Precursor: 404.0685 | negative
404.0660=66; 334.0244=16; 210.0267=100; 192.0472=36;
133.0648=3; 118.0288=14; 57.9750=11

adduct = [M-H]-
neutral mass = 405.0759
candidate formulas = C19H14F3N3O2S (-0.3 ppm), C18H16ClF4NO3 (+0.7 ppm), C11H18F3N5O4S2 (+1.3 ppm), C22H16NO5P (-2.1 ppm), C10H14F3N5O9 (+3.5 ppm); 103 CHNOPSFCl formulas within 5 ppm
formula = C19H14F3N3O2S
smiles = CC1(C)C(=O)N(c2ccc(C#N)c(C(F)(F)F)c2)C(=S)N1c1ccc(O)cc1
instrument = Orbitrap ID-X
collision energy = NCE 20
